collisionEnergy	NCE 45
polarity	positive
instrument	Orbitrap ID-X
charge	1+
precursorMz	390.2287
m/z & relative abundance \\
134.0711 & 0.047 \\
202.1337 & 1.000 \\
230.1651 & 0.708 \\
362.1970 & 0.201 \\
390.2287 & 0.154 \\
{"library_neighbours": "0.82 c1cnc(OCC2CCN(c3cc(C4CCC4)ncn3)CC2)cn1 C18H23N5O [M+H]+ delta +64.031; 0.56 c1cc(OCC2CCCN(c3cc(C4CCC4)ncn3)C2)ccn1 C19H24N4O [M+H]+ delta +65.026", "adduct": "[M+H]+", "candidate_formulas": "C15H28F5N5O (+0.1 ppm), C19H32FNO6 (+0.1 ppm), C23H27N5O (-0.4 ppm), C16H33F2NO7 (-2.8 ppm), C13H33FN5O5P (+2.8 ppm); 22 CHNOPSFCl formulas within 5 ppm", "formula": "C23H27N5O", "smiles": "Cc1nc2ccccc2c(=O)n1CC1CCN(c2cc(C3CCC3)ncn2)CC1"}
